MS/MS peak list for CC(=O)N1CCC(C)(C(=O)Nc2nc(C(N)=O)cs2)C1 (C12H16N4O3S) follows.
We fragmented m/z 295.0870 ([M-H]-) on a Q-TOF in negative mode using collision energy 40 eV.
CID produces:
strong (>30%): 194.094 210.071
medium (5-30%): 127.087 140.072 152.083 218.094 252.081
weak (<5%): 97.994 98.061 99.002 112.077 169.098
